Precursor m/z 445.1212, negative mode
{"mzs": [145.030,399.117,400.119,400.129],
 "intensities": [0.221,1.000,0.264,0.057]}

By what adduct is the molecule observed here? [M+HCOO]-
Chemical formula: C21H18F2N2O4
Which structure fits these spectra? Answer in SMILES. O=C(NC1CCN(c2ccccc2OC(F)F)C1)c1cc(=O)c2ccccc2o1
MS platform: Bruker timsTOF Pro 2
CE: 20 eV
Collision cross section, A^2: 200.2
